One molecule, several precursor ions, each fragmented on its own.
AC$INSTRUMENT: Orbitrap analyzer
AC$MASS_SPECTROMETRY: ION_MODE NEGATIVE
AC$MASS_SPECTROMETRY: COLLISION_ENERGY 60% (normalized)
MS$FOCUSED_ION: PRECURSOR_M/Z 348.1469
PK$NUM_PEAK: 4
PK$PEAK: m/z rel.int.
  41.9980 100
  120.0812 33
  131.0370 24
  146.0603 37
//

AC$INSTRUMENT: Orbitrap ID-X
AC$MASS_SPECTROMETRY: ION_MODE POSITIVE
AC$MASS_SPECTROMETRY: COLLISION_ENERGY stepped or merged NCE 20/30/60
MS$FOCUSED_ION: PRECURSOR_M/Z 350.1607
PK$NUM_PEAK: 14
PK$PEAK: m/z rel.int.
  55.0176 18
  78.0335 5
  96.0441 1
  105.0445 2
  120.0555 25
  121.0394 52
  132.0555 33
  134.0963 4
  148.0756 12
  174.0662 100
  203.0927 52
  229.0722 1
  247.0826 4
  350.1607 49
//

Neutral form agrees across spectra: 349.1542 from 348.1469 as [M-H]-; 349.1534 from 350.1607 as [M+H]+.
Neutral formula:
C19H19N5O2
Give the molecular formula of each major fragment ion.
from the [M-H]- precursor, 120.0812 C8H10N-; 41.9980 CNO-
Structure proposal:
Cc1ccc(NC(=O)N2CC(c3nc(-c4cccnc4)no3)C2)cc1C
